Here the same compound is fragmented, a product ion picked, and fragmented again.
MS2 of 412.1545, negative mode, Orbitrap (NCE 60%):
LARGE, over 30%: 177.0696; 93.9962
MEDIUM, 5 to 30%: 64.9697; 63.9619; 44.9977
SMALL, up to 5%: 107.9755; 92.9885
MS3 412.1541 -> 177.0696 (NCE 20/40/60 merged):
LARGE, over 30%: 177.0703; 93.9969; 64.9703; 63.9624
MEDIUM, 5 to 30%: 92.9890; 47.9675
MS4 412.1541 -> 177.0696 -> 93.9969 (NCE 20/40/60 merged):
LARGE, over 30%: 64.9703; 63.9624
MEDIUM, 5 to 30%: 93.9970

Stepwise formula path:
C18H26N3O6S- -(C12H13NO4)-> C6H13N2O2S- -(C5H9N)-> CH4NO2S-
- Which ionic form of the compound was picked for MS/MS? [M+HCOO]-
- Deduce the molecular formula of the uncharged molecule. C17H25N3O4S
- Tentative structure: CNS(=O)(=O)C1CCN(C(=O)NC2COc3c(C)cccc3C2)CC1
